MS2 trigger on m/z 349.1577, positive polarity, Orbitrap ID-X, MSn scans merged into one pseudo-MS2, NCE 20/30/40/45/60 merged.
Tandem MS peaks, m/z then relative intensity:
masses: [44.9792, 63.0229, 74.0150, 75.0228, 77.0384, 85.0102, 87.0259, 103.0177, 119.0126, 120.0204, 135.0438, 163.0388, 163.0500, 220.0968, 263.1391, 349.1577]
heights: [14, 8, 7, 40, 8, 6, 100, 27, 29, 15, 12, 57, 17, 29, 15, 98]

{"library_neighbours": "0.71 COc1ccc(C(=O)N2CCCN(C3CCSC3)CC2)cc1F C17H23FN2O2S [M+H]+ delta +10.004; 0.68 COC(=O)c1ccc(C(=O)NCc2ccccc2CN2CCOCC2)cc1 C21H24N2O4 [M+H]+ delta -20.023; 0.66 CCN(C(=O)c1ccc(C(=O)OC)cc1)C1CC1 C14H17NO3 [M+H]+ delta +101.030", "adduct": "[M+H]+", "neutral_mass": "348.1508", "candidate_formulas": "C18H24N2O3S (-1.0 ppm), C13H25ClN6OS (+1.5 ppm), C19H17FN6 (+1.6 ppm); 35 CHNOPSFCl formulas within 5 ppm", "formula": "C18H24N2O3S", "fragments": "263.1391 C14H19N2O3+, 220.0968 C12H14NO3+, 163.0388 C9H7O3+, 120.0204 C7H4O2+, 119.0126 C7H3O2+, 103.0177 C7H3O+, 87.0259 C4H7S+, 75.0228 C6H3+", "smiles": "COC(=O)c1ccc(C(=O)N2CCCN(C3CCSC3)CC2)cc1"}
